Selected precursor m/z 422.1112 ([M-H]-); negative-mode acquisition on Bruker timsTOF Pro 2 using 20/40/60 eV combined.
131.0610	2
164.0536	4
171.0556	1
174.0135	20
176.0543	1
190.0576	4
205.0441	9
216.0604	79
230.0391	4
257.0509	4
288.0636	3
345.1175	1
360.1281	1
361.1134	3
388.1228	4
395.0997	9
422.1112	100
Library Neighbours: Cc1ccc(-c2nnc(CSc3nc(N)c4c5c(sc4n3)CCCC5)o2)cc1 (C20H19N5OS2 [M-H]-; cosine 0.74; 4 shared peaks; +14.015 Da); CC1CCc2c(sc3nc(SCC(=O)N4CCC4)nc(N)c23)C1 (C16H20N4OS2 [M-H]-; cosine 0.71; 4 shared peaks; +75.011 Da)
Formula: C21H21N5OS2
Smiles: Cc1cccc2nc(CSc3nc(N)c4c5c(sc4n3)CC(C)CC5)cc(=O)n12
